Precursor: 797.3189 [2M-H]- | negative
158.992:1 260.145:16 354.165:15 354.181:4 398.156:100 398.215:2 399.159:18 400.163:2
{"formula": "C18H26FN3O4S", "fragments": "398.156 C18H25FN3O4S-, 354.165 C17H25FN3O2S-", "smiles": "CN1CCCCC1CN1CCN(S(=O)(=O)c2cc(F)cc(C(=O)O)c2)CC1", "instrument": "Bruker timsTOF Pro 2", "collision_energy": "40 eV", "ccs": "272.7"}
